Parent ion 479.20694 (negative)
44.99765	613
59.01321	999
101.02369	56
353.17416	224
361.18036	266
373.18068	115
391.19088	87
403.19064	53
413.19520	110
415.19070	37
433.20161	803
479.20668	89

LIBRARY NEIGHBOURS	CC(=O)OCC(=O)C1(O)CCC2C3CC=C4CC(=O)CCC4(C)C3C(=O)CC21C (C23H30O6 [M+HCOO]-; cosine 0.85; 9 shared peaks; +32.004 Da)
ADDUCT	[M+HCOO]-
FORMULA	C24H31FO6
PRECURSOR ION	C25H32FO8-
FRAGMENTS	433.20161 C24H30FO6-; 361.18036 C24H25O3-; 353.17416 C22H25O4-; 59.01321 C2H3O2-; 44.99765 CHO2-
NEUTRAL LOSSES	CH2O2 (formic acid from the adduct) to 433.20161
CLASS	Lipids and lipid-like molecules > Steroids and steroid derivatives > Pregnane steroids
SMILES	CC(=O)OCC(=O)C1(O)C(C)CC2C3CCC4=CC(=O)C=CC4(C)C3(F)C(O)CC21C
NAME	Dexamethasone acetate
INSTRUMENT	Orbitrap ID-X
COLLISION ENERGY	NCE 15%
